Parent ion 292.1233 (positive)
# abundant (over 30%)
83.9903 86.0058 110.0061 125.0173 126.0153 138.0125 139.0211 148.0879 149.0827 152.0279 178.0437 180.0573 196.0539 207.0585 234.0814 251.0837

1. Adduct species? [M+H]+
2. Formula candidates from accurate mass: C7H16F3N5O4 (+2.0 ppm), C13H17N5OS (+2.2 ppm), C7H19F2N5O3S (-5.6 ppm), C14H18N3O2P (+8.1 ppm), C13H14FN5O2 (+9.9 ppm); 26 CHNOPSFCl formulas within 10 ppm
3. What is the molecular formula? C13H17N5OS
4. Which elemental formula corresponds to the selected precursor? C13H18N5OS+
5. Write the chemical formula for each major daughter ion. 251.0837 C10H13N5OS+, 125.0173 C5H5N2S+, 110.0061 C5H4NS+, 86.0058 C3H4NS+, 83.9903 C3H2NS+
6. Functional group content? morpholine, thiazole
7. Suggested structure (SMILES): O1CCN(c2nc(-c3nnc4n3CCCC4)cs2)CC1
8. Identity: 4-(4-{5H,6H,7H,8H-[1,2,4]triazolo[4,3-a]pyridin-3-yl}-1,3-thiazol-2-yl)morpholine
9. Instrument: Bruker timsTOF Pro 2
10. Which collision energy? 60 eV
11. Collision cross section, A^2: 167.2
